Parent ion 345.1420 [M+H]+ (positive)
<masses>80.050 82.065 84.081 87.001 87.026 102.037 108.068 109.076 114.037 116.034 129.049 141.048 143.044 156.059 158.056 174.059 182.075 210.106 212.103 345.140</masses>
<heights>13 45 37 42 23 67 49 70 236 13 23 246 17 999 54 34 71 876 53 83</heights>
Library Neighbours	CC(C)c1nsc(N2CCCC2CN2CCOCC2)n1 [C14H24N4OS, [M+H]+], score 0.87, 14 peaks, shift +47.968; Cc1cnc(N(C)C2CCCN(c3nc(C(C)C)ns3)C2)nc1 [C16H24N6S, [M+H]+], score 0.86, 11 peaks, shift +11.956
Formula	C14H24N4O2S2
Groups	sulfone, secondary amine, piperidine
Smiles	CC(C)c1nsc(N2CCC(NC3CCS(=O)(=O)C3)CC2)n1
Instrument	Bruker timsTOF Pro 2
Collision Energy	40 eV
Ccs	174.8
